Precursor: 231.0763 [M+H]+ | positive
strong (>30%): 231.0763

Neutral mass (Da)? 230.0691. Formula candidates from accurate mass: C12H10N2O3 (-0.5 ppm), C7H11ClN6O (+3.2 ppm), C5H16ClN4O2P (-4.0 ppm); 9 CHNOPSFCl formulas within 5 ppm. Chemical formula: C12H10N2O3. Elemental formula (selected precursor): C12H11N2O3+. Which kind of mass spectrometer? Orbitrap ID-X. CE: 15% (normalized).
